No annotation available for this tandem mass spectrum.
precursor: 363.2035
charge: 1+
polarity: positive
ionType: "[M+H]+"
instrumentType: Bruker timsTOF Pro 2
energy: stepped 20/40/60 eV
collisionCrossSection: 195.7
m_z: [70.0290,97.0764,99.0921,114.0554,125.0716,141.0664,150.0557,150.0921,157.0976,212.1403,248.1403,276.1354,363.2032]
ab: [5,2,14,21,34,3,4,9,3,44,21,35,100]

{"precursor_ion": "C18H27N4O4+", "neutral_losses": "C4H9NO (morpholine) to 276.1354", "formula": "C18H26N4O4", "name": "N-(3-methoxyphenyl)-2-[4-(morpholine-4-carbonyl)piperazin-1-yl]acetamide", "smiles": "COc1cccc(NC(=O)CN2CCN(C(=O)N3CCOCC3)CC2)c1"}
